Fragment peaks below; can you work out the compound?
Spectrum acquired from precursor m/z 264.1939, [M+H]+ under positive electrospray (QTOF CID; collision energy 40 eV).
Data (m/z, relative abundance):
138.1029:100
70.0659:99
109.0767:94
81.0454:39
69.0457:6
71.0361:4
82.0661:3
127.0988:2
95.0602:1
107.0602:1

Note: [M+H]+ assumed; M = 264.1939 - 1.0073 = 263.1866 Da.
Searched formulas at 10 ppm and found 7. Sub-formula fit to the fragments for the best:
C9H22FN7O -1.4 ppm, 71%
C12H21N7 +3.0 ppm, 100%
C16H25NO2 -7.2 ppm, 59%
In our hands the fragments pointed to C12H21N7: +3.0 ppm, RDBE 6.
Here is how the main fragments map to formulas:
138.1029 C7H12N3+, loss of C5H10N4
109.0767 C6H9N2+, loss of C6H13N5
81.0454 C4H5N2+, loss of C8H17N5
71.0361 CH3N4+, loss of C11H19N3
70.0659 C4H8N+, loss of C8H14N6
69.0457 C3H5N2+, loss of C9H17N5
Bond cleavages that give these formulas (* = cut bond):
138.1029 *CNC(C)Cn1cccn1
109.0767 *C(C)Cn1cccn1
81.0454 *Cn1cccn1
71.0361 *c1nnnn1*
Compound: CCCCn1nnnc1CNC(C)Cn1cccn1; Formula: C12H21N7
Note: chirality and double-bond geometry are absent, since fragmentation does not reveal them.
